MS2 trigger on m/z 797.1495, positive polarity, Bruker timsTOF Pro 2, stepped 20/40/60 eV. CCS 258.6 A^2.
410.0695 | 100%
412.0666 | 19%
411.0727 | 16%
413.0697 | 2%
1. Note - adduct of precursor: [2M+Na]+
2. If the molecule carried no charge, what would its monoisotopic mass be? 387.0797
3. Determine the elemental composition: C16H16ClF2N3O4
